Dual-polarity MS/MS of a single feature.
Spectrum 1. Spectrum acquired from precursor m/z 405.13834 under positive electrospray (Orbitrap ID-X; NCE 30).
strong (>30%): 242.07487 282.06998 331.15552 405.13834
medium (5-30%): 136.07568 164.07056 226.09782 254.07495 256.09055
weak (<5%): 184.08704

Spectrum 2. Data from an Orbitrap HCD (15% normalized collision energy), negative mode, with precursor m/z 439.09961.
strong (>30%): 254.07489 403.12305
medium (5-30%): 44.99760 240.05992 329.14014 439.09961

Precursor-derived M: 404.1311 from 405.13834 as [M+H]+; 404.1302 from 439.09961 as [M+Cl]-.
Formula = C22H20N4O2S
Fragments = from the [M+Cl]- precursor, 403.12305 C22H19N4O2S-; 240.05992 C13H10N3S-
Smiles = c1ccccc1-c1cnn2c(SCC(=O)Nc3ccc(OC)cc3)cc(C)nc12
